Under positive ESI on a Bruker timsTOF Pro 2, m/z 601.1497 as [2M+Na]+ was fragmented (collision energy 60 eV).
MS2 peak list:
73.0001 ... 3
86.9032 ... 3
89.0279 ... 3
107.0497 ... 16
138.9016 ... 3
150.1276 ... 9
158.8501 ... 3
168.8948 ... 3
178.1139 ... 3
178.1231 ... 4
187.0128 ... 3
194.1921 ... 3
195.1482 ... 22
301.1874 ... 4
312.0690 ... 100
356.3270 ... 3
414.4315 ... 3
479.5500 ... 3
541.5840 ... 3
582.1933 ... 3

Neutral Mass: 289.0806
Formula: C12H19NO3S2
Name: 1-[(5-tert-butylthiophen-2-yl)sulfonyl]-3-methylazetidin-3-ol
Smiles: CC1(O)CN(S(=O)(=O)c2ccc(C(C)(C)C)s2)C1
